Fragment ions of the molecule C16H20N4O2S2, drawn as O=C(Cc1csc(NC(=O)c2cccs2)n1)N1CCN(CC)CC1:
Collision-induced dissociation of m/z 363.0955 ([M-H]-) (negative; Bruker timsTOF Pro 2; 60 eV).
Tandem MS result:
<masses>82.9970 96.9759 107.9913 137.9885 150.9975 211.0910</masses>
<heights>999 37 26 27 683 70</heights>
